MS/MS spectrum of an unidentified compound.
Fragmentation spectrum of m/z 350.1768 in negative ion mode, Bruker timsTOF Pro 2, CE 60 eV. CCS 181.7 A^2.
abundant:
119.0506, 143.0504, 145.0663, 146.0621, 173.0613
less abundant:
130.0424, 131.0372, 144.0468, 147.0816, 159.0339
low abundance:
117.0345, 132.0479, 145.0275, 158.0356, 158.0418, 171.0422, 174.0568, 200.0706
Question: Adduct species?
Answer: [M-H]-
Question: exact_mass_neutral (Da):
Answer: 351.1834
Question: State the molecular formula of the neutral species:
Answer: C22H25NO3
Question: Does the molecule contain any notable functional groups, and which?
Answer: amide; phenol; benzene ring
Question: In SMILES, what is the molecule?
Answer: CCOc1ccc2c(c1)CN(C(=O)C1CCCc3c(O)cccc31)CC2
